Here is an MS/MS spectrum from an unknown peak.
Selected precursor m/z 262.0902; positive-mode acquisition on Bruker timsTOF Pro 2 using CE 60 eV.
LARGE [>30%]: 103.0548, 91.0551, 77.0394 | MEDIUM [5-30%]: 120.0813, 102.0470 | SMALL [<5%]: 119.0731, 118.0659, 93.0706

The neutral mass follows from [M+H]+ as 262.0902 - 1.0073 = 261.0829 Da.
20 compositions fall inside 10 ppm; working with C14H15NO2S (+2.2 ppm; RDBE 8).
Assign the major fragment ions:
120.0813 C8H10N+, loss of C6H6O2S
119.0731 C8H9N+, loss of C6H7O2S
118.0659 C8H8N+, loss of C6H8O2S
103.0548 C8H7+, loss of C6H9NO2S
102.0470 C8H6+, loss of C6H10NO2S
93.0706 C7H9+, loss of C7H7NO2S
91.0551 C7H7+, loss of C7H9NO2S; benzyl/tropylium
77.0394 C6H5+, loss of C8H11NO2S; phenyl
Bond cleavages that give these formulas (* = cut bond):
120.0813 *C(CN)c1ccccc1
119.0731 *C(CN)c1ccccc1
118.0659 *C(CN)c1ccccc1
103.0548 *CC(*)c1ccccc1
Correct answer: c1(S(=O)(=O)C(CN)c2ccccc2)ccccc1 with formula C14H15NO2S
